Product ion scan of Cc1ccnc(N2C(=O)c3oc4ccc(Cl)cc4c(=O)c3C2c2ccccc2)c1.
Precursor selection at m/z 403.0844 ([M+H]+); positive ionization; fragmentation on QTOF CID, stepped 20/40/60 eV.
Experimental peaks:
92.050; 10 C6H6N+ | 135.056; 9 C7H7N2O+ | 221.109; 7 | 267.023; 7 C16H8ClO2+ | 297.044; 24 C16H10ClN2O2+ | 325.039; 10 | 375.091; 12 C22H16ClN2O2+ | 403.087; 100 C23H16ClN2O3+
